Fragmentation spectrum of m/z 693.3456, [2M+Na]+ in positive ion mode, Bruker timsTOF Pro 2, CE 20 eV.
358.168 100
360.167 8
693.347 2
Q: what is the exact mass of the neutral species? 335.1780
What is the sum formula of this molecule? C16H25N5OS
Peak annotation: 358.168 C16H25N5NaOS+
